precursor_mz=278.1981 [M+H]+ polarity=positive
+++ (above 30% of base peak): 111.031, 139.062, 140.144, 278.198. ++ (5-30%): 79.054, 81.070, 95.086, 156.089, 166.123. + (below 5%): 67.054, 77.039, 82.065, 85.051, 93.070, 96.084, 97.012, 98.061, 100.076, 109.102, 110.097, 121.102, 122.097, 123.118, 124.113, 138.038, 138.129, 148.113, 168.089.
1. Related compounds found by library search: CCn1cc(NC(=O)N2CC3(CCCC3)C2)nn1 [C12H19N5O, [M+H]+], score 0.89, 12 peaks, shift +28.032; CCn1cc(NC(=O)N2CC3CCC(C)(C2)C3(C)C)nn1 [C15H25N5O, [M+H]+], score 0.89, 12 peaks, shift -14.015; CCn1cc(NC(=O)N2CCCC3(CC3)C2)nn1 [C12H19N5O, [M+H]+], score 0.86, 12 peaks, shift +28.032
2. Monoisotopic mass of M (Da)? 277.1903
3. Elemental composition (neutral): C14H23N5O
4. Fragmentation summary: 166.123 C10H16NO+, 140.144 C9H18N+, 139.062 C5H7N4O+, 111.031 C3H3N4O+, 81.070 C6H9+
5. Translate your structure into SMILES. CCn1cc(NC(=O)N2CCC(C)C3(CCC3)C2)nn1
6. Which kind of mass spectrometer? Bruker timsTOF Pro 2
7. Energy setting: 20/40/60 eV combined
8. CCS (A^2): 169.8
